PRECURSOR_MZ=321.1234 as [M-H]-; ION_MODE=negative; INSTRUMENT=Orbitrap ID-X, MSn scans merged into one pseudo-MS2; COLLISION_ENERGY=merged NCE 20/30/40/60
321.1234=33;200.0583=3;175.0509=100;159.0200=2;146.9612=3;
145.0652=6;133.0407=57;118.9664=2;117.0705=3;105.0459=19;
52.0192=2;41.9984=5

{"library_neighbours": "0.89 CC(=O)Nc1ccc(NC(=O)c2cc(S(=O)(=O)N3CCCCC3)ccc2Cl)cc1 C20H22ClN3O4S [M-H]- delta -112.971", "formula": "C19H18N2O3", "precursor_ion": "C19H17N2O3-", "smiles": "c1c(C)ccc2oc(C(=O)Nc3ccc(NC(C)=O)cc3)c(C)c12"}
